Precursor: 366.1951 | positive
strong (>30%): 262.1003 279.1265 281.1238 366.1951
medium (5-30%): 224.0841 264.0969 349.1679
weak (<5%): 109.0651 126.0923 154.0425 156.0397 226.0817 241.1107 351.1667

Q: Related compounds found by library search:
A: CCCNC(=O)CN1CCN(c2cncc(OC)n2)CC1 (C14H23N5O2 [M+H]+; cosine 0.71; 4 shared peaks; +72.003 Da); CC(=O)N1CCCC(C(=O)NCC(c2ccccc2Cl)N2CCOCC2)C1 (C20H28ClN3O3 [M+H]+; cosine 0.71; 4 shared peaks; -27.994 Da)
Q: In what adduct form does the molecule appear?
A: [M+H]+
Q: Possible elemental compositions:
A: C19H28ClN3O2 (+2.2 ppm), C18H28N3O3P (+2.7 ppm), C15H26F3N5S (+4.7 ppm), C9H23F4N9O2 (-8.9 ppm); 42 CHNOPSFCl formulas within 10 ppm
Q: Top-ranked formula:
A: C19H28ClN3O2
Q: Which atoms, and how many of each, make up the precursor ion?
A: C19H29ClN3O2+
Q: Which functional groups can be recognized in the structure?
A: amide; primary amine; tertiary amine; benzene ring; morpholine; aryl chloride
Q: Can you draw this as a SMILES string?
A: NC1CCCC(C(=O)NCC(c2ccccc2Cl)N2CCOCC2)C1
Q: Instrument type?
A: Bruker timsTOF Pro 2
Q: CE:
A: 20 eV
Q: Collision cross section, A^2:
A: 189.9
